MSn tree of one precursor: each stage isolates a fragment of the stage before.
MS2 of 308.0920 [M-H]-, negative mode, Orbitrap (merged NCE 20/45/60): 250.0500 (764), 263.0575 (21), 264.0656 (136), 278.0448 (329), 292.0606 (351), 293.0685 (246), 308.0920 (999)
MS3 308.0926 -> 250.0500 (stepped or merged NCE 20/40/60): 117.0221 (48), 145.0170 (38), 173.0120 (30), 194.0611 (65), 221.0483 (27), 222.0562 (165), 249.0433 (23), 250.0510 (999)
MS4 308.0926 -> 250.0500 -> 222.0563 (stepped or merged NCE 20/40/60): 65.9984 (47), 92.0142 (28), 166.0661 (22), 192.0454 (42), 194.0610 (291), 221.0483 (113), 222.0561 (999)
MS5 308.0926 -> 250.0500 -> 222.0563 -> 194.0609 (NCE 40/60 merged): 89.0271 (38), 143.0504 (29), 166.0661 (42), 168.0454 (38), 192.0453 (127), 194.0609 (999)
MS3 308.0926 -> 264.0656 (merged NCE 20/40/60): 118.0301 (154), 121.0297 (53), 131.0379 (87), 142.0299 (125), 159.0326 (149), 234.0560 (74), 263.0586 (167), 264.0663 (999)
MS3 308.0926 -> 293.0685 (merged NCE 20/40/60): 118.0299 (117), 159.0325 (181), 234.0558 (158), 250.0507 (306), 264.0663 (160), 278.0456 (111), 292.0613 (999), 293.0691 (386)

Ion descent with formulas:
C18H14NO4- -(C3H6O)-> C15H8NO3- -(CO)-> C14H8NO2- -(CO)-> C13H8NO-
C18H14NO4- -(C2H4O)-> C16H10NO3-
C18H14NO4- -(CH3)-> C17H11NO4-
Formula	C18H15NO4
Smiles	COc1cc2[nH]cc(C(=O)c3ccccc3)c(=O)c2cc1OC
